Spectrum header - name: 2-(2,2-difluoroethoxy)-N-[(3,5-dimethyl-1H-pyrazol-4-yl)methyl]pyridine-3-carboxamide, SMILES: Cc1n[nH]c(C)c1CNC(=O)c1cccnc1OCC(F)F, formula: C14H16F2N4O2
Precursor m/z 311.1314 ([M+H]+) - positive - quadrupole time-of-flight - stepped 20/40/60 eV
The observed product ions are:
+ [below 5%]: 68.0503 [C4H6N+], 96.0251, 166.0302 [C8H5FNO2+], 203.0635 [C8H9F2N2O2+]
++ [5-30%]: 97.0767 [C5H9N2+], 186.0366 [C8H6F2NO2+]
+++ [above 30% of base peak]: 109.0765 [C6H9N2+], 311.1322 [C14H17F2N4O2+]
